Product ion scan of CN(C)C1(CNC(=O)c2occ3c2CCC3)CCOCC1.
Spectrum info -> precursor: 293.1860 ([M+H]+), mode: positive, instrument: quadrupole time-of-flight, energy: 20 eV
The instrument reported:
293.186: 0.78 C16H25N2O3+, 248.128: 1.00 C14H18NO3+, 230.118: 0.02 C14H16NO2+, 218.118: 0.12 C13H16NO2+, 152.071: 0.06 C8H10NO2+, 135.044: 0.08 C8H7O2+, 97.065: 0.12 C6H9O+
